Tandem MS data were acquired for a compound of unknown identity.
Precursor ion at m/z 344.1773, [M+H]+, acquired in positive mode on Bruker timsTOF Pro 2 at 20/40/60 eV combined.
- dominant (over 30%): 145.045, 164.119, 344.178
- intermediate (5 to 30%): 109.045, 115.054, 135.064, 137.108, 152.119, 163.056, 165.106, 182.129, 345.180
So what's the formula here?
C19H22FN3O2
Structure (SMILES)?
CCn1ccnc1C1OCCC1NC(=O)C1CC1c1ccc(F)cc1
